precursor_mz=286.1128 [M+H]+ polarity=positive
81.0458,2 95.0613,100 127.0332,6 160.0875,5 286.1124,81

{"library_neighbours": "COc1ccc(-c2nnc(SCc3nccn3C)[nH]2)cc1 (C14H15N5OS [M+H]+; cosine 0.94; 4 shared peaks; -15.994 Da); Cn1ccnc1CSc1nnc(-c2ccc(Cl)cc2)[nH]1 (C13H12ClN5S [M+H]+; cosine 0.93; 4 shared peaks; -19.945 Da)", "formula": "C14H15N5S", "fragments": "160.0875 C9H10N3+; 127.0332 C5H7N2S+; 95.0613 C5H7N2+", "groups": "thioether; benzene ring; imidazole", "smiles": "Cc1ccc(-c2nnc(SCc3nccn3C)[nH]2)cc1", "instrument": "Bruker timsTOF Pro 2", "collision_energy": "20/40/60 eV combined", "ccs": "168.5"}
